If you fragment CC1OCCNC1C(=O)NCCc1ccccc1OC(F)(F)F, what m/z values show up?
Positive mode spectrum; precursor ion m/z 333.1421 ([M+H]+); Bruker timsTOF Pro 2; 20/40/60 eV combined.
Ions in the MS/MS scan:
72.0817,3 C4H10N+; 80.0503,2; 82.0660,8 C5H8N+; 100.0763,100 C5H10NO+; 103.0547,4 C8H7+; 189.0528,5 C9H8F3O+; 206.0794,8 C9H11F3NO+; 333.1428,38 C15H20F3N2O3+
